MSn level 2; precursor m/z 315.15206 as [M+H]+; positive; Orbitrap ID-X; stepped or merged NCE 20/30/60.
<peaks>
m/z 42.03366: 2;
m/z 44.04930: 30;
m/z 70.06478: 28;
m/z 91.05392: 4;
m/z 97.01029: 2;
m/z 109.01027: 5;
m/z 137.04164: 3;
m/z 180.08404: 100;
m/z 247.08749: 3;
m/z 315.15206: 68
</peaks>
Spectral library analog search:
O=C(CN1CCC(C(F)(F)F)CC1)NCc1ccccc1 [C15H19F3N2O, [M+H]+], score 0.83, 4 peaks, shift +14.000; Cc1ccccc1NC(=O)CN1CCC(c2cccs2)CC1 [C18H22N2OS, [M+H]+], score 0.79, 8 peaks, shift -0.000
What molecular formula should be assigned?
C18H22N2OS
Key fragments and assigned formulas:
180.08404 C10H14NS+, 137.04164 C8H9S+, 109.01027 C6H5S+, 91.05392 C7H7+, 70.06478 C4H8N+, 44.04930 C2H6N+
What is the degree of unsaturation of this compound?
9
Write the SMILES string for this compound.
c1(C2CCN(CC(=O)NCc3ccccc3)CC2)cccs1
